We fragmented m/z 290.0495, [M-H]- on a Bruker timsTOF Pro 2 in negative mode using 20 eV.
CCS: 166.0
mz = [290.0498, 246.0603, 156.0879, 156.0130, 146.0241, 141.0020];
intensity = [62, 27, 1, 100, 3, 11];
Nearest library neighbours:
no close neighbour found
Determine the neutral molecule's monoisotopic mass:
291.0565
Which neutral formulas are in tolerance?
C14H13NO4S (+0.9 ppm), C15H6FN5O (+3.9 ppm), C8H16Cl2FN3O3 (+5.2 ppm), C10H13NO9 (-7.7 ppm); 46 CHNOPSFCl formulas within 10 ppm
Suggest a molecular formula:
C14H13NO4S
Which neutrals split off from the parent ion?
CO2 (carbon dioxide) to 246.0603
Suggested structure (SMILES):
C(=O)(O)c1ccc(CNS(=O)(=O)c2ccccc2)cc1
